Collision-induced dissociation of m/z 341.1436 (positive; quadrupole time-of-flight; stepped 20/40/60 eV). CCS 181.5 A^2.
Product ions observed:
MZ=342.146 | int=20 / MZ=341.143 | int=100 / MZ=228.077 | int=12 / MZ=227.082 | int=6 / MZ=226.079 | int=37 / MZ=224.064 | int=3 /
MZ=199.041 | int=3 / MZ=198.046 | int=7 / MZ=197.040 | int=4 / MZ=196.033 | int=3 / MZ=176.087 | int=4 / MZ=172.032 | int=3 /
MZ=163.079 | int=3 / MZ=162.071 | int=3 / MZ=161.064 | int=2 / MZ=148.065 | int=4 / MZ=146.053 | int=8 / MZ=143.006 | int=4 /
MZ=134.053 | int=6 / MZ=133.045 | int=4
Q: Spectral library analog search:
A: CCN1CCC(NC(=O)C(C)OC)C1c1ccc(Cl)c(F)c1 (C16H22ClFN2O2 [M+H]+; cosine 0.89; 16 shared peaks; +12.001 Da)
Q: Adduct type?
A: [M+H]+
Q: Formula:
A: C17H22ClFN2O2
Q: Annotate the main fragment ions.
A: 226.079 C12H14ClFN+; 146.053 C10H7F+; 134.053 C9H7F+
Q: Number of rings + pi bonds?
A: 7
Q: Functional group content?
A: amide; tertiary amine; benzene ring; pyrrolidine; aryl fluoride; aryl chloride
Q: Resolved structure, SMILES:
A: CCN1CCC(NC(=O)C2CCOC2)C1c1ccc(Cl)c(F)c1
